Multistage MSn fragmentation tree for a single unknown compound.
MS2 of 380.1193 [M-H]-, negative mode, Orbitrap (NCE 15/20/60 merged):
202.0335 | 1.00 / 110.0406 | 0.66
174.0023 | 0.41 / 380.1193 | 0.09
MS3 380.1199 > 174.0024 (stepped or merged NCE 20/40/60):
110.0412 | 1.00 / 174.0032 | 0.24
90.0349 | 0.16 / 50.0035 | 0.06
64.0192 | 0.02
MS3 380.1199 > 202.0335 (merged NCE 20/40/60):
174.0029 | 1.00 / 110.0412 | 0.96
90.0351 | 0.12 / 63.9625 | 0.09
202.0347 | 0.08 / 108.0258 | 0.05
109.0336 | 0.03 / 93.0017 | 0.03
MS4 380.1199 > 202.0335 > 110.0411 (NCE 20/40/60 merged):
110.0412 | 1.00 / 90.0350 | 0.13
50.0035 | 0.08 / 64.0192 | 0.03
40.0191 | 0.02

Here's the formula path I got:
C16H19FN5O3S- -(C7H15FN4O2)-> C9H4NOS-
1. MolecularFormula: C16H20FN5O3S
2. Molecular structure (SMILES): CCS(=O)(=O)c1cc(F)ccc1NC(=O)NC1CCCn2nc(C)nc21
